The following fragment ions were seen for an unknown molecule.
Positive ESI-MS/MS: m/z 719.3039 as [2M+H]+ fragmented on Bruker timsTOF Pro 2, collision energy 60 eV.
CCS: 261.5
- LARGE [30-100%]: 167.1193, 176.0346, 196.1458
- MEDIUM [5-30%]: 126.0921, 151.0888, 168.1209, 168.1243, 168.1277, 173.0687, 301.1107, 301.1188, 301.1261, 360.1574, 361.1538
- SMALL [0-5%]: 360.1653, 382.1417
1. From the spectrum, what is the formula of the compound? C18H21N3O5
2. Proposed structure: CNC(=O)C12CCOCC1CN(C(=O)c1cccc3c1oc(=O)n3C)C2
